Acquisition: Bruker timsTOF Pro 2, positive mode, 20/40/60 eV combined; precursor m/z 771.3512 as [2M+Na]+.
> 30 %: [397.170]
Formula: C21H24F2N2O2
